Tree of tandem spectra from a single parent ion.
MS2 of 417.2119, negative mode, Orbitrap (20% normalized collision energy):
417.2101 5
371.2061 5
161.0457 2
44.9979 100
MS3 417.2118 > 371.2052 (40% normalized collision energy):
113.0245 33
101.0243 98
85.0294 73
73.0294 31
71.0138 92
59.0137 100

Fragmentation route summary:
C20H33O9- -(CH2O2)-> C19H31O7-
ADDUCT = [M+HCOO]-
FORMULA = C19H32O7
CLASS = Lipids and lipid-like molecules / Prenol lipids
SMILES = C(=CC(C)=O)C1C(C)CC(OC2OC(CO)C(O)C(O)C2O)CC1(C)C
REPORTED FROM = Alangium premnifolium
